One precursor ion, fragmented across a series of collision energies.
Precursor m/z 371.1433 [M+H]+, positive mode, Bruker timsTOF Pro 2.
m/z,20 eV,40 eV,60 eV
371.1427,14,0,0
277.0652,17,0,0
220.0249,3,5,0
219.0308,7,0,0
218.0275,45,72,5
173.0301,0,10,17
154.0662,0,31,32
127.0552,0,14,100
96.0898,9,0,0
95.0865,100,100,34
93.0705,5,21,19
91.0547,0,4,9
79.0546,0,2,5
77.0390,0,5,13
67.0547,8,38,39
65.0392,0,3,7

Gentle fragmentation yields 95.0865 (C7H11+) as the main ion, while stronger fragmentation makes 127.0552 (C10H7+) the main ion.
{"fragments": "277.0652 C13H13N2O3S+, 218.0275 C11H8NO2S+, 173.0301 C10H7NS+, 154.0662 C11H8N+, 127.0552 C10H7+, 95.0865 C7H11+, 93.0705 C7H9+, 77.0390 C6H5+", "formula": "C20H22N2O3S", "smiles": "CN(C(=O)CN1c2cccc3cccc(c23)S1(=O)=O)C(C1CC1)C1CC1"}
